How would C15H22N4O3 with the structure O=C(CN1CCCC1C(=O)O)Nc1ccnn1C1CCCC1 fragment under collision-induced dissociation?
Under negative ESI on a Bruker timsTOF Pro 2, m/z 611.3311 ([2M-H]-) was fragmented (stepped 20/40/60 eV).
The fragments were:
mz,intensity
126.057,2
233.141,16
261.173,10
305.162,100
